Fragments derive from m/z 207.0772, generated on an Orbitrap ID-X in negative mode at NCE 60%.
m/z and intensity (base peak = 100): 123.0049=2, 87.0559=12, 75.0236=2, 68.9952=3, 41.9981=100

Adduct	[M-H]-
Formula	C10H12N2O3
Name	3-[(dimethylcarbamoyl)amino]benzoic acid
Smiles	c1c(NC(=O)N(C)C)cccc1C(=O)O
